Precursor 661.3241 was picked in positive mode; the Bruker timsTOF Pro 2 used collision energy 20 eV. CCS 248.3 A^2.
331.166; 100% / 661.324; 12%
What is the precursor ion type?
[2M+H]+
What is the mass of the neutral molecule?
330.1580
What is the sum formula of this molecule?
C18H22N2O4
Key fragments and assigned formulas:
331.166 C18H23N2O4+
